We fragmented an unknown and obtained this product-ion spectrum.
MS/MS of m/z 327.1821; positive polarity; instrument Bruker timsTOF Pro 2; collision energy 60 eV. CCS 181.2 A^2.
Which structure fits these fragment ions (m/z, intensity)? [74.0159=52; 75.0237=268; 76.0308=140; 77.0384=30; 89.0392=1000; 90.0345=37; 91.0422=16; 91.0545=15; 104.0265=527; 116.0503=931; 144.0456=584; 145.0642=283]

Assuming [M+H]+, what neutral mass results? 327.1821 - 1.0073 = 326.1748 Da.
Accurate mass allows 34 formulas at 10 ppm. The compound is C18H22N4O2 (+1.7 ppm, 10 rings plus double bonds).
Reading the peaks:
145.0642 C10H9O+, loss of C8H14N4O
144.0456 C9H6NO+, loss of C9H17N3O
116.0503 C8H6N+, loss of C10H17N3O2
89.0392 C7H5+, loss of C11H18N4O2
76.0308 C6H4+, loss of C12H19N4O2
75.0237 C6H3+, loss of C12H20N4O2
74.0159 C6H2+, loss of C12H21N4O2
Observed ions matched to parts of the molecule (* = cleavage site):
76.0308 *c1ccc(*)cc1
75.0237 *c1ccc(*)cc1
74.0159 *c1ccc(*)cc1
Spectrum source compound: O1CCC(C2CCCN2C(=O)c2ccc(-n3ccnn3)cc2)CC1, C18H22N4O2.
